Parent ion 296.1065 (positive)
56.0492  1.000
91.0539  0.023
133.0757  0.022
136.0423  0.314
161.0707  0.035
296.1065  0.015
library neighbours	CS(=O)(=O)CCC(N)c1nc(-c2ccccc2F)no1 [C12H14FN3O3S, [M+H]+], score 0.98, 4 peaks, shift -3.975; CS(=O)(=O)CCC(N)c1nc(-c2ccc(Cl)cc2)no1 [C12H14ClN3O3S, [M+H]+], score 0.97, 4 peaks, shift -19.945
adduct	[M+H]+
candidate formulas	C13H17N3O3S (+0.5 ppm), C12H19ClFNO4 (+1.9 ppm), C11H19FNO5P (+2.5 ppm), C8H18ClN7OS (+3.4 ppm), C14H10FN7 (+3.6 ppm); 17 CHNOPSFCl formulas within 5 ppm
formula	C13H17N3O3S
fragments	161.0707 C9H9N2O+; 136.0423 C4H10NO2S+; 56.0492 C3H6N+
diagnostic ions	91.0539 = benzyl/tropylium
smiles	CS(=O)(=O)CCC(N)c1nc(Cc2ccccc2)no1
instrument	Orbitrap ID-X
collision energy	20% (normalized)
